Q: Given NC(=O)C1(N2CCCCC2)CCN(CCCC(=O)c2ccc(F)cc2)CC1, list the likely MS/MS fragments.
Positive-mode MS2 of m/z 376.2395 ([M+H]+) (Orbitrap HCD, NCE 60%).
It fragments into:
44.0494 2 C2H6N+
55.0541 6 C4H7+
70.0649 3 C4H8N+
98.0598 97 C5H8NO+
123.0240 74 C7H4FO+
138.1278 4 C9H16N+
165.0712 100 C10H10FO+
